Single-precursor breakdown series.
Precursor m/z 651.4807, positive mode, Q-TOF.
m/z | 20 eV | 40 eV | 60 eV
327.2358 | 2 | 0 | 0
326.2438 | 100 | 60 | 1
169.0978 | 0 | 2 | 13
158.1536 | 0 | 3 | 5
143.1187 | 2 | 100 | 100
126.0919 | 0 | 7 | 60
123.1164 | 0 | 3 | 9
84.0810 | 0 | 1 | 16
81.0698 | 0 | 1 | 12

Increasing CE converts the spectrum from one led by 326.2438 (C17H32N3O3+) to one led by 143.1187 (C7H15N2O+).
adduct	[2M+H]+
fragments	326.2438 C17H32N3O3+; 169.0978 C8H13N2O2+; 143.1187 C7H15N2O+; 126.0919 C7H12NO+; 84.0810 C5H10N+; 81.0698 C6H9+
formula	C17H31N3O3
smiles	CC(=O)N1CCC(NC(=O)NCC2(C(C)CCO)CCC2)CC1
